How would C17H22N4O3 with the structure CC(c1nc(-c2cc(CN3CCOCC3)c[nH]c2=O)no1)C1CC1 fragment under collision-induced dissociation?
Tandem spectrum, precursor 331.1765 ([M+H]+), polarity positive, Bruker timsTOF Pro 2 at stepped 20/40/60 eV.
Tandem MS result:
above 30% of base peak: 244.109
5-30%: 88.076 / 148.051 / 173.072 / 174.068 / 246.123 / 331.177
below 5%: 69.071 / 119.061 / 120.056 / 150.067 / 188.119 / 216.114
CCS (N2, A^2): 190.6
